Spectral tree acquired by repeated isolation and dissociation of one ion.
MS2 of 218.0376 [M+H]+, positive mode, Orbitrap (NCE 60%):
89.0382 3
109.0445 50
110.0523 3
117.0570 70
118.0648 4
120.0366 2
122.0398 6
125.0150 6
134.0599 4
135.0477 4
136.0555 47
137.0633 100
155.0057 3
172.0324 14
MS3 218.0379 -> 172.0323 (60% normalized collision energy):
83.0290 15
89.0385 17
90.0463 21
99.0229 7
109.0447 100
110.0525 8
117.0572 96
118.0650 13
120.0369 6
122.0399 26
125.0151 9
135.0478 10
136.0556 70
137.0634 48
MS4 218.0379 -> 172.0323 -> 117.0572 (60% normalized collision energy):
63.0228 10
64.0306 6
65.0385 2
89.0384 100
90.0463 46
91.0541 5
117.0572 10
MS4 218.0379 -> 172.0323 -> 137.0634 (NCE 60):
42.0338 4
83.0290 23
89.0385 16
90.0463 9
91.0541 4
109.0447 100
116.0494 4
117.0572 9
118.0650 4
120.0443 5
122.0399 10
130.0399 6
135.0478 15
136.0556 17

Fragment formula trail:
C9H10ClFNO2+ -(CH2O2)-> C8H8ClFN+ -(ClFH)-> C8H7N+
C9H10ClFNO2+ -(CH2O2)-> C8H8ClFN+ -(Cl)-> C8H8FN+
{"formula": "C9H9ClFNO2", "smiles": "NC(Cc1c(F)cccc1Cl)C(=O)O", "name": "2-CHLORO-6-FLUORO-DL-PHENYLALANINE"}
